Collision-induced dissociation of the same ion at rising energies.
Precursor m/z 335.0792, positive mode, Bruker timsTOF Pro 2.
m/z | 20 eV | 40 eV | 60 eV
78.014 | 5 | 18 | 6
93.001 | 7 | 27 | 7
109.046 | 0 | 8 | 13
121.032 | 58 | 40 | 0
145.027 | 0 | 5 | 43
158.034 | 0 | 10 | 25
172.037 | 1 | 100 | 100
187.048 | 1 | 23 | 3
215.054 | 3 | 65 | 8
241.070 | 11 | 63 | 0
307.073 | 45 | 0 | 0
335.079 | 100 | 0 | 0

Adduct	[M+H]+
Fragments	241.070 C10H8F3N4+, 215.054 C8H6F3N4+, 145.027 C7H4F3+, 93.001 C2H5O2S+
Formula	C12H13F3N4O2S
Smiles	c1cc(-c2nnn(CCS(=O)(=O)CC)n2)cc(C(F)(F)F)c1
